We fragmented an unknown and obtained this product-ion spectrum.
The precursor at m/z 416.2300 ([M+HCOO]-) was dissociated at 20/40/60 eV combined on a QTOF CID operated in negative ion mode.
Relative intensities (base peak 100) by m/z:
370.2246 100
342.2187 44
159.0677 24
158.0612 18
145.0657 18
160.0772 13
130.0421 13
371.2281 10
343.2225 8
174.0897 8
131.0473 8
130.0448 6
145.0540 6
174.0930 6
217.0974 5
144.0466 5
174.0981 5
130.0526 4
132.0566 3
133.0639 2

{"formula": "C20H29N5O2", "smiles": "COc1ccc(C)c(-c2cn(CC(=O)NC3CCN(C(C)C)CC3)nn2)c1", "name": "2-[4-(5-methoxy-2-methylphenyl)-1H-1,2,3-triazol-1-yl]-N-[1-(propan-2-yl)piperidin-4-yl]acetamide"}
